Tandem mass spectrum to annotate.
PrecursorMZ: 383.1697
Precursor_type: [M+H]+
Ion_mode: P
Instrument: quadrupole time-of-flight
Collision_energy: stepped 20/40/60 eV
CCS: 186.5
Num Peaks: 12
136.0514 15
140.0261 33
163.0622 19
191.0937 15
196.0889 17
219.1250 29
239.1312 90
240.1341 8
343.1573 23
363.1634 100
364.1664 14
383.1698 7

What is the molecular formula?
C18H21F3N4O2
What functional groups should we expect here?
urea; benzene ring; pyrazole; aryl fluoride
Which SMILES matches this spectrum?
CC(C)Cn1cc(NC(=O)N2CCOc3cc(F)ccc3C2)c(C(F)F)n1
